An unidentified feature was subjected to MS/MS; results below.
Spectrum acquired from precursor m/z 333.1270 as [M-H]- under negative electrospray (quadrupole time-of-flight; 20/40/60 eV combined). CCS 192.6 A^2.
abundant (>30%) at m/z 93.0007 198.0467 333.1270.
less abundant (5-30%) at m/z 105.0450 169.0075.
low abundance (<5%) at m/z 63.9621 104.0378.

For [M-H]- the neutral molecule weighs 333.1270 + 1.0073 = 334.1343.
10 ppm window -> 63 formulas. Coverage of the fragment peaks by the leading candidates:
C11H23N6O2PS +0.6 ppm, 100%
C14H20F2N2O5 +0.7 ppm, 99%
C10H19FN8O2S +2.1 ppm, 100%
C17H22N2O3S -2.5 ppm, 100%
C14H23FN2O4S -5.9 ppm, 100%
Tied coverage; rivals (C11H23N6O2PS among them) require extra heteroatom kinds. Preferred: C17H22N2O3S, -2.5 ppm, RDBE 8.
My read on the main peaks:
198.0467 C8H10N2O2S-, loss of C9H11O
169.0075 C6H5N2O2S-, loss of C11H16O
105.0450 C6H5N2-, loss of C11H16O3S
93.0007 C2H5O2S-, loss of C15H16N2O
Fragment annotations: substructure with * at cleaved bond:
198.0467 *Nc1ccc(NS(=O)(=O)CC)cc1
169.0075 *Nc1ccc(NS(*)(=O)=O)cc1
105.0450 *Nc1ccc(N*)cc1
93.0007 *S(=O)(=O)CC
Compound: N-(4-{[(3-methoxy-4-methylphenyl)methyl]amino}phenyl)ethane-1-sulfonamide. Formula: C17H22N2O3S. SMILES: CCS(=O)(=O)Nc1ccc(NCc2ccc(C)c(OC)c2)cc1.
